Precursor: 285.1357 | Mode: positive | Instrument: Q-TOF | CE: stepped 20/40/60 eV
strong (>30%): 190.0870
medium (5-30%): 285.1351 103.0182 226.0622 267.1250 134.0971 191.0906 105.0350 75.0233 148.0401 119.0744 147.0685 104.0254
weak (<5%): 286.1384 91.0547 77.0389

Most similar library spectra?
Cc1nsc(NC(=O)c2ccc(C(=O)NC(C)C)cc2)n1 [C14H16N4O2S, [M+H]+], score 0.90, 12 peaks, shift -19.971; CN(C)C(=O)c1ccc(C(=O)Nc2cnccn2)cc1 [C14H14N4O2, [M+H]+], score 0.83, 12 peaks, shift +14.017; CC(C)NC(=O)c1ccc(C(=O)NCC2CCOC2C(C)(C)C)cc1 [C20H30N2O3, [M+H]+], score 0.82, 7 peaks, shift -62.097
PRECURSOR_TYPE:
[M+H]+
Candidate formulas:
C15H16N4O2 (+3.9 ppm), C7H21ClN8S (-5.0 ppm), C15H24OS2 (+5.5 ppm), C10H22FN2O4P (-6.0 ppm), C12H22F2O3S (+9.3 ppm); 27 CHNOPSFCl formulas within 10 ppm
Provide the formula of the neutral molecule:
C15H16N4O2
Main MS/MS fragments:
267.1250 C15H15N4O+, 226.0622 C12H8N3O2+, 190.0870 C11H12NO2+, 148.0401 C8H6NO2+, 134.0971 C9H12N+, 105.0350 C7H5O+, 103.0182 C7H3O+, 75.0233 C6H3+
Signature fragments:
105.0350 = benzoyl; 77.0389 = phenyl
What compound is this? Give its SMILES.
CC(C)NC(=O)c1ccc(C(=O)Nc2cnccn2)cc1
